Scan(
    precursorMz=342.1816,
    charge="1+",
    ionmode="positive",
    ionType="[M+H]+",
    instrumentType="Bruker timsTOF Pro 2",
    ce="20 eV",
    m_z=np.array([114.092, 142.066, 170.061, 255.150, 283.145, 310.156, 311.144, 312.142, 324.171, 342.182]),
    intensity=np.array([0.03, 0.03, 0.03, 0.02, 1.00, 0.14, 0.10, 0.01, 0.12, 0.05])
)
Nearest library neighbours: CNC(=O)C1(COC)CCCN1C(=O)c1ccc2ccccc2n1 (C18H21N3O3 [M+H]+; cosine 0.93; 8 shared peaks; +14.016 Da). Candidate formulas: C19H23N3O3 (+1.1 ppm), C16H27ClF3NO (+2.9 ppm), C15H27F3NO2P (+3.4 ppm), C13H25F2N3O5 (-5.6 ppm); 42 CHNOPSFCl formulas within 10 ppm. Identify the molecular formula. C19H23N3O3. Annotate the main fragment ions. 324.171 C19H22N3O2+; 310.156 C18H20N3O2+; 283.145 C17H19N2O2+; 114.092 C6H12NO+. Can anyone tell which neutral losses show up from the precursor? H2O (water) to 324.171, CH4O (methanol) to 310.156. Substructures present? amide; methoxy; benzene ring; pyridine; pyrrolidine. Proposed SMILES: CNC(=O)C1(COC)CCCN1C(=O)c1ccc2cc(C)ccc2n1. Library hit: 2-(methoxymethyl)-N-methyl-1-(6-methylquinoline-2-carbonyl)pyrrolidine-2-carboxamide.
